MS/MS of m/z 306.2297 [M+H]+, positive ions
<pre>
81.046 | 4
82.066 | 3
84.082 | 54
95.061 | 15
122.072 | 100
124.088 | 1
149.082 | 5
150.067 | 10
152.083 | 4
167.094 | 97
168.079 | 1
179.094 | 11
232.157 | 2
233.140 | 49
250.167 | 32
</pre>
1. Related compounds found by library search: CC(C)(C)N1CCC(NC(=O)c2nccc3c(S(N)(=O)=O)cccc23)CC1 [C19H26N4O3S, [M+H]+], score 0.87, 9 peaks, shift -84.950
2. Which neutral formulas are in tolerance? C14H32N3O2P (-2.6 ppm), C16H27N5O (+2.8 ppm), C15H32ClN3O (-3.2 ppm), C16H35NS2 (+4.4 ppm), C15H31NO5 (+7.2 ppm); 7 CHNOPSFCl formulas within 10 ppm
3. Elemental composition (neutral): C16H27N5O
4. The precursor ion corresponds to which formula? C16H28N5O+
5. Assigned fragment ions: 250.167 C12H20N5O+; 233.140 C12H17N4O+; 179.094 C8H11N4O+; 167.094 C7H11N4O+; 150.067 C7H8N3O+; 122.072 C6H8N3+; 95.061 C5H7N2+; 84.082 C5H10N+
6. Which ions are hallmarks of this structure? 84.082 = tetrahydropyridinium (piperidine type)
7. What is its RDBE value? 6
8. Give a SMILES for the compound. CNc1nc(C)cc(C(=O)NC2CCN(C(C)(C)C)CC2)n1
9. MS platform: Bruker timsTOF Pro 2
10. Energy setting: 40 eV
11. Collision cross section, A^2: 180.0
